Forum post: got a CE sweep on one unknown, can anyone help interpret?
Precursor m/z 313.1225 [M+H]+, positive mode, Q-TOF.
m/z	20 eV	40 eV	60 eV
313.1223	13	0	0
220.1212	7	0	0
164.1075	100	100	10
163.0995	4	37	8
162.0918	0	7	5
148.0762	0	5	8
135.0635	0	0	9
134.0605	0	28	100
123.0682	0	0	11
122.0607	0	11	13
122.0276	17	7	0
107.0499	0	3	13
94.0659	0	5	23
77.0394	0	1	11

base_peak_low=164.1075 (C10H14NO+); base_peak_high=134.0605 (C8H8NO+)
Question: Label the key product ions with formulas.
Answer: 164.1075 C10H14NO+, 163.0995 C10H13NO+, 134.0605 C8H8NO+, 123.0682 C7H9NO+, 122.0607 C7H8NO+, 122.0276 C3H8NO2S+, 107.0499 C7H7O+, 94.0659 C6H8N+
Question: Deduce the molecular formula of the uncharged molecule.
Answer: C14H20N2O4S
Question: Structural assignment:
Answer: CCS(=O)(=O)NCC(=O)N1CC(C)Oc2cc(C)ccc21
Question: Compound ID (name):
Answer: N-[2-(2,7-dimethyl-3,4-dihydro-2H-1,4-benzoxazin-4-yl)-2-oxoethyl]ethane-1-sulfonamide
